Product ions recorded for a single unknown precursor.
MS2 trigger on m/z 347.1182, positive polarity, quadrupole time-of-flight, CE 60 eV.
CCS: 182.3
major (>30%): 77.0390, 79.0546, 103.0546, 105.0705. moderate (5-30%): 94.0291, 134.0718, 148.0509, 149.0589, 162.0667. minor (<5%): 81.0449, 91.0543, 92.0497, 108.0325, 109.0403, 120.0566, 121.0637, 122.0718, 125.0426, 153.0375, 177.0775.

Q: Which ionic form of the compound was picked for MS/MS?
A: [M+H]+
Q: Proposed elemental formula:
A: C16H18N4O3S
Q: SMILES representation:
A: Cc1ccc(S(=O)(=O)NCCc2nnc(-c3ccco3)[nH]2)cc1C
